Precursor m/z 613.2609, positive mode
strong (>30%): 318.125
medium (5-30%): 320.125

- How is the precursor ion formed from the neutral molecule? [2M+Na]+
- Best-fit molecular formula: C14H21N3O2S
- Which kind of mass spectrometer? Bruker timsTOF Pro 2
- Energy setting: 40 eV
- CCS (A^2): 238.8
